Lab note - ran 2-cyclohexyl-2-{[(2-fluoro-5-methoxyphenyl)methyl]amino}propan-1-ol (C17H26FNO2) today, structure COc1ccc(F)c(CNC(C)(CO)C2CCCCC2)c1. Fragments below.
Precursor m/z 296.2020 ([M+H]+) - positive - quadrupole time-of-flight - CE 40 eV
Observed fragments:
mz,intensity,formula
139.0559,100,C8H8FO+
81.0700,18,C6H9+
109.0449,8,C7H6F+
79.0542,3,C6H7+
123.1172,3,C9H15+
67.0544,3,C5H7+
91.0542,2,C7H7+
